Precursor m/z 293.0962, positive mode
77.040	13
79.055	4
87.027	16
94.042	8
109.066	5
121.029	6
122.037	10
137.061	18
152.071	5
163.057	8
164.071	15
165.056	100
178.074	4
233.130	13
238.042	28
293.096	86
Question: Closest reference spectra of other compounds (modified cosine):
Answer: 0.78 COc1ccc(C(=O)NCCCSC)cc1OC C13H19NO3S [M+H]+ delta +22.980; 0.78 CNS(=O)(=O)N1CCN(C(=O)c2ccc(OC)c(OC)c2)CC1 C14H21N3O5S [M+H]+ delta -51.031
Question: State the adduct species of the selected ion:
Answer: [M+H]+
Question: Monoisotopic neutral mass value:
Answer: 292.0882
Question: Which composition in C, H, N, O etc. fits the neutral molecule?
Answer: C14H16N2O3S
Question: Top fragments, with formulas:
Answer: 238.042 C10H10N2O3S+; 137.061 C8H9O2+; 122.037 C7H6O2+; 121.029 C7H5O2+; 109.066 C7H9O+; 94.042 C6H6O+; 87.027 C4H7S+; 77.040 C6H5+
Question: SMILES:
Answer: C=C(C)CSc1nnc(-c2ccc(OC)c(OC)c2)o1
Question: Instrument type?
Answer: Bruker timsTOF Pro 2
Question: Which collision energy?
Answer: stepped 20/40/60 eV
Question: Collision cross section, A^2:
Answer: 169.3
